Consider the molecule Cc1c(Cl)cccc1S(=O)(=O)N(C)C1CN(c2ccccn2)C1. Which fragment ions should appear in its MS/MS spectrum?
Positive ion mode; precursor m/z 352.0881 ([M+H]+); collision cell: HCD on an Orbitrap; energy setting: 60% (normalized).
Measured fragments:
162.1022:3[C9H12N3+] 133.0756:21[C8H9N2+] 123.0549:3 120.0678:4[C7H8N2+] 119.0600:26[C7H7N2+] 107.0599:100[C6H7N2+] 105.0443:4[C6H5N2+] 96.0440:31 78.0335:4[C5H4N+] 70.0648:5[C4H8N+] 57.0570:22[C3H7N+] 56.0492:5[C3H6N+]
